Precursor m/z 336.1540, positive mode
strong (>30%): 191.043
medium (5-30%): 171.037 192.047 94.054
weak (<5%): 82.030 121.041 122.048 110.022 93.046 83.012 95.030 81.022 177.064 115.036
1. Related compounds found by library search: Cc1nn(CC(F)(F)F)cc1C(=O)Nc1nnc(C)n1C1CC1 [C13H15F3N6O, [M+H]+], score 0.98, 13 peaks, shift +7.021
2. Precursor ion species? [M+H]+
3. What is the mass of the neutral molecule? 335.1457
4. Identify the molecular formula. C14H20F3N3O3
5. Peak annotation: 191.043 C7H6F3N2O+, 122.048 C6H6N2O+
6. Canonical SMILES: COCC1CC(OC)CN1C(=O)c1cn(CC(F)(F)F)nc1C
7. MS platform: Bruker timsTOF Pro 2
8. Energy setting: 60 eV
9. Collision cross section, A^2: 173.3
